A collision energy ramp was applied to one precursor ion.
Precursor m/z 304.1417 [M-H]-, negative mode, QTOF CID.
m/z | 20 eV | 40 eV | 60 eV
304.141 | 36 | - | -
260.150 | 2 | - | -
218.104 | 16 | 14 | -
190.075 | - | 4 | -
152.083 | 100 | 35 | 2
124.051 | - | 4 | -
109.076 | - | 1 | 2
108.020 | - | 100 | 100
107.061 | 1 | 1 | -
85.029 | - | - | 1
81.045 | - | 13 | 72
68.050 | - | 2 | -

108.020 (C4H2N3O-) becomes the base peak at high energy, while 152.083 (C7H10N3O-) holds that role at low energy.
fragments	218.104 C10H12N5O-, 152.083 C7H10N3O-, 108.020 C4H2N3O-, 81.045 C4H5N2-
formula	C14H19N5O3
smiles	CCn1nc(C)cc1C(=O)Nc1ccn(C(C)(C)C(=O)O)n1
name	2-[3-(1-ethyl-3-methyl-1H-pyrazole-5-amido)-1H-pyrazol-1-yl]-2-methylpropanoic acid
